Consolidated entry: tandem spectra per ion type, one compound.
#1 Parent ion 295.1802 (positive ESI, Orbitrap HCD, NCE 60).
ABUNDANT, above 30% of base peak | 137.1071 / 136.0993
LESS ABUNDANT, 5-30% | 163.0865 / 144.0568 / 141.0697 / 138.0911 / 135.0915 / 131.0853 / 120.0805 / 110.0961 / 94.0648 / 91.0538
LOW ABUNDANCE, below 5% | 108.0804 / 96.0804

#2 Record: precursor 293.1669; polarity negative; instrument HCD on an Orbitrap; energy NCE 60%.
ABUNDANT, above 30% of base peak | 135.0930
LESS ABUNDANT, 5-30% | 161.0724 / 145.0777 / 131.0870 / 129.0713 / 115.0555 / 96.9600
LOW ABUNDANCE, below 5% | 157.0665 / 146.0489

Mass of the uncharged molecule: 294.1729 from 295.1802 as [M+H]+, 294.1742 from 293.1669 as [M-H]-.
{"formula": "C19H22N2O", "fragments": "from the [M-H]- precursor, 161.0724 C9H9N2O-, 145.0777 C9H9N2-, 135.0930 C8H11N2-, 129.0713 C10H9-, 115.0555 C9H7-", "smiles": "Cc1cc(C)c(NC(=O)C2CC2c2ccccc2C)c(C)n1"}
